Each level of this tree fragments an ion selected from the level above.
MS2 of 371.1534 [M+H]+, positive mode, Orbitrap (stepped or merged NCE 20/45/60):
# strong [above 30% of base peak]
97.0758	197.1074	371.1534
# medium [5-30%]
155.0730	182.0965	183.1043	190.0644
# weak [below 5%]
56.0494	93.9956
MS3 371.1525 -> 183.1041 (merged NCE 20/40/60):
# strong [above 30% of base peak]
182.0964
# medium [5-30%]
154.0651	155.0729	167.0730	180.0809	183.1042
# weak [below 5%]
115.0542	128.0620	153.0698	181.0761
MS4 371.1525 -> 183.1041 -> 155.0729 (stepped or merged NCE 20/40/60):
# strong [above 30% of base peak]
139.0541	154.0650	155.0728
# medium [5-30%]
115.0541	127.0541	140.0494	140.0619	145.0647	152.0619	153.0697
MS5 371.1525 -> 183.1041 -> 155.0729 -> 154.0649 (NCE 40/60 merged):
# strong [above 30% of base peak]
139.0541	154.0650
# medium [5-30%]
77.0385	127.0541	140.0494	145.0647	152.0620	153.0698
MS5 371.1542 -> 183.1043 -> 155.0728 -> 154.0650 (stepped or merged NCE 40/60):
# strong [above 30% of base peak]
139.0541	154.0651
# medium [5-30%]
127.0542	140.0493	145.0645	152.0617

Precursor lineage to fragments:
C19H23N4O2S+ -(C6H10N3O2S)-> C13H13N+ -(C2H4)-> C11H9N+ -(H)-> C11H8N+
C19H23N4O2S+ -(C6H10N3O2S)-> C13H13N+ -(C2H4)-> C11H9N+ -(H)-> C11H8N+
Which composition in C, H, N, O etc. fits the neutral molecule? C19H22N4O2S. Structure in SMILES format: Cc1cnn(C)c1S(=O)(=O)N(C)C(C)c1cccc(-c2ccncc2)c1.
